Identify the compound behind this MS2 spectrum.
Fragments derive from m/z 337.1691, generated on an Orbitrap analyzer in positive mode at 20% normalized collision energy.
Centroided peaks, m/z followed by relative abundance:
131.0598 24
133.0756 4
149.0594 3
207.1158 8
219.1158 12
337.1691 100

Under [M+H]+, neutral M equals 337.1691 - 1.0073 = 336.1618 Da.
19 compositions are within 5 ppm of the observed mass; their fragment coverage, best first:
C16H24N4O2S -0.5 ppm, 100%
C14H18F2N8 -1.3 ppm, 95%
C24H20N2 -2.5 ppm, 95%
Of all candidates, C16H24N4O2S explains the product ions best (-0.5 ppm, RDBE 7).
Peak-by-peak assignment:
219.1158 C9H19N2O2S+, loss of C7H6N2
207.1158 C8H19N2O2S+, loss of C8H6N2
133.0756 C8H9N2+, loss of C8H16N2O2S
131.0598 C8H7N2+, loss of C8H18N2O2S
We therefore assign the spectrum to CCCCS(=O)(=O)N1CCN(Cc2nc3ccccc3[nH]2)CC1, a compound of formula C16H24N4O2S.
